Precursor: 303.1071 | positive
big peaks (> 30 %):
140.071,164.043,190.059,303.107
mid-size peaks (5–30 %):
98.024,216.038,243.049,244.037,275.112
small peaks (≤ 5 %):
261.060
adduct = [M+H]+
neutral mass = 302.0991
candidate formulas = C12H13F3N4O2 (+2.5 ppm), C12H21F3OS2 (+4.1 ppm), C11H23FO4S2 (-7.8 ppm), C15H10N8 (-10.0 ppm); 48 CHNOPSFCl formulas within 10 ppm
formula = C12H13F3N4O2
fragments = 190.059 C7H7F3N3+, 164.043 C5H5F3N3+, 140.071 C7H10NO2+
smiles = CC(C)N1C(=O)CC(Nc2ccc(C(F)(F)F)nn2)C1=O
instrument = Bruker timsTOF Pro 2
collision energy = 20 eV
ccs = 167.6
